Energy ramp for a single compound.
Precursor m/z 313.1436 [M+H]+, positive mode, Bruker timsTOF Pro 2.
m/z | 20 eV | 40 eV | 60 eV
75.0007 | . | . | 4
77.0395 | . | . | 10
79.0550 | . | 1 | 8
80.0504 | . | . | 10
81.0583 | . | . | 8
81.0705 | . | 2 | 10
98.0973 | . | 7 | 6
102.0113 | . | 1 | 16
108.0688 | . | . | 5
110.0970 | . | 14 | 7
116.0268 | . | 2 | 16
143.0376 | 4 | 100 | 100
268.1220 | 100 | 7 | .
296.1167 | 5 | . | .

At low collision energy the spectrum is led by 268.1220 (C13H19ClN3O+); at high energy, 143.0376 (C6H8ClN2+) takes over.
Fragments	268.1220 C13H19ClN3O+; 143.0376 C6H8ClN2+; 110.0970 C7H12N+; 81.0705 C6H9+; 77.0395 C6H5+
Formula	C14H21ClN4O2
Smiles	Cc1nn(CC(=O)NC2(C(N)=O)CCCCC2)c(C)c1Cl
Name	1-[2-(4-chloro-3,5-dimethyl-1H-pyrazol-1-yl)acetamido]cyclohexane-1-carboxamide
